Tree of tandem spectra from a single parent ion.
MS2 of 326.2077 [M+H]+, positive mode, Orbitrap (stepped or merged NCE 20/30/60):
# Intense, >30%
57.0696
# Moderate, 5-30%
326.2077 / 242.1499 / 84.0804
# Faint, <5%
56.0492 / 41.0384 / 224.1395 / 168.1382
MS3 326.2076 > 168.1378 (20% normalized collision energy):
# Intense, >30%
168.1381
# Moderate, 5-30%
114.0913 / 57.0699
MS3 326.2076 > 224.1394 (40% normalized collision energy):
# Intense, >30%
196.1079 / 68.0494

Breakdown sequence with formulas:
C16H28N3O4+ -(C6H10N2O3)-> C10H18NO+
C16H28N3O4+ -(C5H10O2)-> C11H18N3O2+
Question: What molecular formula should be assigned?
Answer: C16H27N3O4
Question: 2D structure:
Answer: COCCN1C(=O)CN(C2CCN(C(=O)C(C)(C)C)CC2)C1=O
